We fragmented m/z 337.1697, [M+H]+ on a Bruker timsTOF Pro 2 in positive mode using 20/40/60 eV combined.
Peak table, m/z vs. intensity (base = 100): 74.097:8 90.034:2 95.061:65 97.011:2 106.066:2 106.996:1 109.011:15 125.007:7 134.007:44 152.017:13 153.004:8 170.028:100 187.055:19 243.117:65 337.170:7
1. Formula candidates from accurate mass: C16H24N4O2S (+1.3 ppm), C11H25ClN8S (+3.8 ppm), C9H21FN10OS (+5.9 ppm), C8H23ClF2N8O2 (+7.0 ppm); 42 CHNOPSFCl formulas within 10 ppm
2. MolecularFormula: C16H24N4O2S
3. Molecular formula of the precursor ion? C16H25N4O2S+
4. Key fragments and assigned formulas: 243.117 C11H19N2O2S+, 170.028 C7H8NO2S+, 134.007 C7H4NS+, 109.011 C6H5S+, 95.061 C5H7N2+
5. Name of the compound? N-tert-butyl-2-({[(3-methyl-1H-pyrazol-4-yl)methyl]amino}methyl)benzene-1-sulfonamide
6. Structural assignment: N(Cc1ccccc1S(=O)(=O)NC(C)(C)C)Cc1c[nH]nc1C
